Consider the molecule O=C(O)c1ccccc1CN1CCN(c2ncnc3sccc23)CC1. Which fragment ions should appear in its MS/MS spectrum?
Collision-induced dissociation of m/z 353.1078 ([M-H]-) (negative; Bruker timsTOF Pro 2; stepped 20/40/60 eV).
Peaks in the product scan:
(353.1091,100) [C18H17N4O2S-] / (309.1193,71) [C17H17N4S-] / (240.0618,13) / (239.0517,5) / (176.0295,11) [C8H6N3S-] / (150.0130,20) [C6H4N3S-] / (149.0177,11) [C7H5N2S-] / (135.0025,11) [C6H3N2S-] / (132.0817,3) [C9H10N-] / (107.9916,3)
